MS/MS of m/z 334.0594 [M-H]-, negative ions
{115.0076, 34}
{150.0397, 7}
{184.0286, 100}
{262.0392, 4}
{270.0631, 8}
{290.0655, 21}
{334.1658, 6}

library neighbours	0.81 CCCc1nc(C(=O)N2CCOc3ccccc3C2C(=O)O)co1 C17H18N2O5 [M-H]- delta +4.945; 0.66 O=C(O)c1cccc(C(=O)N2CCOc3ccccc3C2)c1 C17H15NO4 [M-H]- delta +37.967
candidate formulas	C9H15F2NO10 (+0.8 ppm), C15H14ClN3O4 (-1.8 ppm), C12H15ClFN3O5 (-5.2 ppm); 86 CHNOPSFCl formulas within 10 ppm
formula	C15H14ClN3O4
fragments	262.0392 C12H9ClN3O2-; 184.0286 C7H7ClN3O-; 115.0076 C4H4ClN2-
smiles	Cn1ncc(Cl)c1C(=O)N1CCOc2ccccc2C1C(=O)O
instrument	Bruker timsTOF Pro 2
collision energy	20 eV
ccs	248.7
